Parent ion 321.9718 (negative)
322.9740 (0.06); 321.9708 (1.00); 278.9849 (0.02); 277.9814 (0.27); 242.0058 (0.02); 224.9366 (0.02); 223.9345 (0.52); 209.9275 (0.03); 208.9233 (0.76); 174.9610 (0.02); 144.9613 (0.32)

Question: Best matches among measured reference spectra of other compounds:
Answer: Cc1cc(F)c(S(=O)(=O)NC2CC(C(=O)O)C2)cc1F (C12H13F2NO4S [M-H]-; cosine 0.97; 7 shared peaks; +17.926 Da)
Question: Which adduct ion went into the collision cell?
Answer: [M-H]-
Question: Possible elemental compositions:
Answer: C11H11Cl2NO4S (+1.5 ppm), C9H2ClN7O5 (-4.7 ppm), C9H8Cl2FN5OS (-6.2 ppm), C8H4F3N5O2S2 (+10.0 ppm); 78 CHNOPSFCl formulas within 10 ppm
Question: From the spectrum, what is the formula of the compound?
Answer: C11H11Cl2NO4S
Question: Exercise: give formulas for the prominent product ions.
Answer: 277.9814 C10H10Cl2NO2S-, 223.9345 C6H4Cl2NO2S-, 208.9233 C6H3Cl2O2S-, 144.9613 C6H3Cl2-
Question: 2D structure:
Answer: O=C(O)C1CC(NS(=O)(=O)c2cccc(Cl)c2Cl)C1
Question: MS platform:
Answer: Bruker timsTOF Pro 2
Question: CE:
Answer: 20 eV
Question: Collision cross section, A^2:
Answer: 163.4
